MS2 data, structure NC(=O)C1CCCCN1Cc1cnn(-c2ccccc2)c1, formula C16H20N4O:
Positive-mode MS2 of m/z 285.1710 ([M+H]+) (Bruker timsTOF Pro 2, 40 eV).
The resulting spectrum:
77.0388/3% C6H5+, 103.0544/3%, 104.0503/4% C7H6N+, 117.0577/6%, 128.0505/14% C9H6N+, 130.0657/15%, 140.0500/3% C10H6N+, 142.0532/4% C9H6N2+, 156.0685/4% C10H8N2+, 157.0766/100% C10H9N2+
